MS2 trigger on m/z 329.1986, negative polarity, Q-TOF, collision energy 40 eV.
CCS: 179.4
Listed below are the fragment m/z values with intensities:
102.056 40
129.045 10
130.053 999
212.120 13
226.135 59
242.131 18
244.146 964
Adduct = [M-H]-
Formula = C18H26N4O2
Groups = tertiary amine, carbamate, benzene ring, piperidine, pyrazole
Smiles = CCCNC(=O)OCC1CCCCN1Cc1ccc2cn[nH]c2c1
Name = {1-[(1H-indazol-6-yl)methyl]piperidin-2-yl}methyl N-propylcarbamate
